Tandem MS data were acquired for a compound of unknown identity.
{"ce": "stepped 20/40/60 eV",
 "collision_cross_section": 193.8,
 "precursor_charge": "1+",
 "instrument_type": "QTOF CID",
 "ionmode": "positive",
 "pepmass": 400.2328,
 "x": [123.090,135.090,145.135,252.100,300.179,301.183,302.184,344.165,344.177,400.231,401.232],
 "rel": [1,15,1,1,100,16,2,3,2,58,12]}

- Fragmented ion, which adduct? [M+Na]+
- Chemical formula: C19H31N5O3
- SMILES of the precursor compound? CN(C)c1ccc(CNC(=O)N2CCCC(NC(=O)OC(C)(C)C)C2)cn1
